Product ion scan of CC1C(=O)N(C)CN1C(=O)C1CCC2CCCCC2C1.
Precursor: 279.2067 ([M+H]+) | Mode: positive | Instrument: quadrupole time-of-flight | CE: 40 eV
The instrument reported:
81.0706 999, 95.0860 712, 137.1332 445, 208.1702 125, 79.0549 82, 135.1175 48, 147.1175 37, 93.0704 31
